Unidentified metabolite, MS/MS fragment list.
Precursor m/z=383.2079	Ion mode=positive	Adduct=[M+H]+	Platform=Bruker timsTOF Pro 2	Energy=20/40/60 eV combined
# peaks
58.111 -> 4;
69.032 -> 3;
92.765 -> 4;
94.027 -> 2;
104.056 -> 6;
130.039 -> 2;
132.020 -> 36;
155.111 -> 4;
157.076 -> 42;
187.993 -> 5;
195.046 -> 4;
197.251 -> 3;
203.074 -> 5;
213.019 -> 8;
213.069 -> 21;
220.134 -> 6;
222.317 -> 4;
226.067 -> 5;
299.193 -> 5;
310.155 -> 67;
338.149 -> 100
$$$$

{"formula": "C21H26N4O3", "smiles": "CN(C)C(=O)C1(CNC(=O)c2ccc(-c3nc(C4CC4)no3)cc2)CCCC1"}
